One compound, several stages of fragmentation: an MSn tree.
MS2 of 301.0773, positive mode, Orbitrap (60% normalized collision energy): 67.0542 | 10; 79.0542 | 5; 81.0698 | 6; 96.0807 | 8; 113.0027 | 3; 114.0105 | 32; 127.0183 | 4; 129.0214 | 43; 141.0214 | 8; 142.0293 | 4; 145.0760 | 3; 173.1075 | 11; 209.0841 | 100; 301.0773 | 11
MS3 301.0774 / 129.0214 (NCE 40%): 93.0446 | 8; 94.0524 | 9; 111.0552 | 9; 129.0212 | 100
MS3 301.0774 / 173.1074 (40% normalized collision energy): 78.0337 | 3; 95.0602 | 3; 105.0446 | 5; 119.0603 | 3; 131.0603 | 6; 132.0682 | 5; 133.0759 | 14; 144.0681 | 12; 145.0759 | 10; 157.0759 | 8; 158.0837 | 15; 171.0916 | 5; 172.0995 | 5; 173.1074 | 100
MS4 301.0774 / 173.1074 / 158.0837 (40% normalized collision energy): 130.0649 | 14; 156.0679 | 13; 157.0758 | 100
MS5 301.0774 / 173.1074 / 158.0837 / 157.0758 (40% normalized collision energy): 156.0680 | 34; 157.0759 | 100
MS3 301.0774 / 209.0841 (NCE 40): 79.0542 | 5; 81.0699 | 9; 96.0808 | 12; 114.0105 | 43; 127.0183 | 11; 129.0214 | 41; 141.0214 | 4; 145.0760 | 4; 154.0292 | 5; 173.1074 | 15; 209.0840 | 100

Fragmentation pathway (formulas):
C13H18ClN2O2S+, minus C8H12O2S gives C5H6ClN2+
C13H18ClN2O2S+, minus C2H5ClO2S gives C11H13N2+, minus CH3 gives C10H10N2+, minus H gives C10H9N2+
C13H18ClN2O2S+, minus C2H4O2S gives C11H14ClN2+
Adduct: [M+H]+
Formula: C13H17ClN2O2S
Smiles: O=S1(=O)CCC2(CCCN(c3ccncc3Cl)C2)C1
